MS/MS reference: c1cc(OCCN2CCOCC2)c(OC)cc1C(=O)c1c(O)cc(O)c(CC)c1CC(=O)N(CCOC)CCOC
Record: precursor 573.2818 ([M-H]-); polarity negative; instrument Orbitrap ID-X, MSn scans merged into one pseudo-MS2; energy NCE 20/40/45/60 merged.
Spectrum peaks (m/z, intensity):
Abundant, 30-100%	311.0548, 573.2797
Less abundant, 5-30%	123.0449, 175.0396, 267.0654, 268.0368, 278.1389, 283.0601, 325.0700, 326.0781, 336.1438, 428.1701, 440.1697, 444.1651
Low abundance, 0-5%	93.0341, 296.0314, 297.0759, 299.0909, 304.1186, 327.0858
